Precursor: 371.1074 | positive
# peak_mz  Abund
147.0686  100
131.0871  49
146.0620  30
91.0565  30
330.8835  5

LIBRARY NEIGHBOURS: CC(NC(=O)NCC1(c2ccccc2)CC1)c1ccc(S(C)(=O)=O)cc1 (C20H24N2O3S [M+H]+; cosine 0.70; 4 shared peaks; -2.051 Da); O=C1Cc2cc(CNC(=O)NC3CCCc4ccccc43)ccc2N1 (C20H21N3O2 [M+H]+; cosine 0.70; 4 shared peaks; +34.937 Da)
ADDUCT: [M+H]+
CANDIDATE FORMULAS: C8H21ClF2N6O4S (-0.1 ppm), C19H18N2O4S (+3.8 ppm), C14H22ClF2N2O3P (-6.3 ppm), C10H17F3N8S2 (+8.5 ppm); 142 CHNOPSFCl formulas within 10 ppm
FORMULA: C19H18N2O4S
FRAGMENTS: 147.0686 C9H9NO+
SMILES: CC(=O)N1CCc2ccc(S(=O)(=O)Nc3ccc4occ(C)c4c3)cc21
INSTRUMENT: Bruker timsTOF Pro 2
COLLISION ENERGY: 40 eV
